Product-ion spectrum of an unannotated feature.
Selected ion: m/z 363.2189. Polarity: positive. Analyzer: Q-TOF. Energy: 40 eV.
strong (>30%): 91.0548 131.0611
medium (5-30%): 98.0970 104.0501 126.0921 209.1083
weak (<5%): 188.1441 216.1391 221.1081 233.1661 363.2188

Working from [M+H]+: M = 363.2189 - 1.0073 = 362.2116 Da.
Candidate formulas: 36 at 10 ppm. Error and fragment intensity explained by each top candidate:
C19H27FN4O2 -0.5 ppm, 95%
C20H31N2O2P -1.9 ppm, 95%
C21H31ClN2O -2.4 ppm, 95%
C22H26N4O +2.7 ppm, 100%
Note: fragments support C22H26N4O best. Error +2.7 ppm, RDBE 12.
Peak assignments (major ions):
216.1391 C14H18NO+, loss of C8H9N3
209.1083 C14H13N2+, loss of C8H14N2O
188.1441 C13H18N+, loss of C9H9N3O
131.0611 C8H7N2+, loss of C14H20N2O
126.0921 C7H12NO+, loss of C15H15N3
104.0501 C7H6N+, loss of C15H21N3O
98.0970 C6H12N+, loss of C16H15N3O
91.0548 C7H7+, loss of C15H20N4O; benzyl/tropylium
Fragment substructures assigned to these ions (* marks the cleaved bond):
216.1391 *C(=O)C1(C)CCN(Cc2ccccc2)CC1
188.1441 *C1(C)CCN(Cc2ccccc2)CC1
131.0611 *Cc1cnn2ccccc12
126.0921 *C(=O)C1(C)CCN(*)CC1
Answer: C22H26N4O, CC1(C(=O)NCc2cnn3ccccc23)CCN(Cc2ccccc2)CC1
